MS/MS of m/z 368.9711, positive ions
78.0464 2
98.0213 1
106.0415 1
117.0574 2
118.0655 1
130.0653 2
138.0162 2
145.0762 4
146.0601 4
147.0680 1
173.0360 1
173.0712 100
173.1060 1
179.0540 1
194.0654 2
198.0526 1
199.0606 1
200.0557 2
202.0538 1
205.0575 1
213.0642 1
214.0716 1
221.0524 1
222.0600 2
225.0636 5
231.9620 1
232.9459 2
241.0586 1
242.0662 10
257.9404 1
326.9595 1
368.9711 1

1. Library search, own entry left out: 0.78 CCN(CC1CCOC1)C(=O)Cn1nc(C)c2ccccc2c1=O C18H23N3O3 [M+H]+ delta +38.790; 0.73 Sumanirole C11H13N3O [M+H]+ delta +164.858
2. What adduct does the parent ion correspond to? [M+H]+
3. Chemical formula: C11H8F3IN2O
4. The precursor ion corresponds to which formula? C11H9F3IN2O+
5. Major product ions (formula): 242.0662 C11H9F3N2O+; 225.0636 C11H8F3N2+; 173.0712 C10H9N2O+; 145.0762 C9H9N2+
6. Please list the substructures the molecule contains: benzene ring; pyrazole; trifluoromethyl
7. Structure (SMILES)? Cc1cc(I)ccc1-n1[nH]c(C(F)(F)F)cc1=O
8. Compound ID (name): 1-(4-iodo-2-methylphenyl)-3-(trifluoromethyl)-1H-pyrazol-5-ol
9. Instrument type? Orbitrap ID-X
10. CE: NCE 45
